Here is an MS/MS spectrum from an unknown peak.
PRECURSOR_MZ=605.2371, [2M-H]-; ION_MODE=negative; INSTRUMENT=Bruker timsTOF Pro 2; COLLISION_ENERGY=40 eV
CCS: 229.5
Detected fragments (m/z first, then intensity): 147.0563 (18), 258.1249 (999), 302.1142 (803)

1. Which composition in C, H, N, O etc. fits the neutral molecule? C15H17N3O4
2. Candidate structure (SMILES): c12ccc(C(=O)N3CCCC3CC(=O)O)cc1n(C)c(=O)[nH]2
3. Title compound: 2-[1-(3-methyl-2-oxo-2,3-dihydro-1H-1,3-benzodiazole-5-carbonyl)pyrrolidin-2-yl]acetic acid
